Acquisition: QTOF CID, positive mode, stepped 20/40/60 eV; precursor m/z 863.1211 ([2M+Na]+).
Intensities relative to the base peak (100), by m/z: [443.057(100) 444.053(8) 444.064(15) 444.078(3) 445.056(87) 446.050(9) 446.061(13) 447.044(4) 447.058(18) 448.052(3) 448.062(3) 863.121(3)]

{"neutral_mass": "420.0677", "formula": "C17H22Cl2N2O4S", "precursor_ion": "C34H44Cl4N4NaO8S2+", "rdbe": "7"}
